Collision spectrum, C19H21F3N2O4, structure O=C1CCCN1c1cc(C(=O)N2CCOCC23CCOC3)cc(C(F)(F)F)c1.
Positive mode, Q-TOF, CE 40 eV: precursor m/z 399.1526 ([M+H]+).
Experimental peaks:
# MZ	height	assignment
83.0498	32	C5H7O+
126.0918	40	C7H12NO+
228.0644	186	C13H10NO3+
255.0747	22	C12H10F3N2O+
256.0587	999	C12H9F3NO2+
299.1003	52	C14H14F3N2O2+
399.1543	378	C19H22F3N2O4+
